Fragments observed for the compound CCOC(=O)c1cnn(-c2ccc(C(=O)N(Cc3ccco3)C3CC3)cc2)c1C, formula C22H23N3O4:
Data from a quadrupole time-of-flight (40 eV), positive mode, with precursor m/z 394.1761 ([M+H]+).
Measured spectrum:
81.034 : 44 / 185.071 : 3 / 201.066 : 8 / 202.074 : 6 / 215.083 : 3 / 229.061 : 100 / 230.105 : 20 / 244.121 : 3 / 257.092 : 94 / 270.087 : 5 / 298.120 : 4
